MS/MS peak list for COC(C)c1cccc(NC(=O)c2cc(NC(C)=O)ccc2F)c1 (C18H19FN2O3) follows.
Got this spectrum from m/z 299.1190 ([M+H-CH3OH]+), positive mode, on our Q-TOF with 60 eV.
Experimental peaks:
peak_mz	77.0387	83.0292	90.0339	97.0451	103.0543	110.0404	111.0322	124.0561	138.0354	139.0194	152.0509	180.0459
Abundance	9	84	16	4	3	100	19	5	14	5	5	7
label	C6H5+	-	C6H4N+	C6H6F+	C8H7+	C6H5FN+	-	C7H7FN+	C7H5FNO+	-	C8H7FNO+	C9H7FNO2+
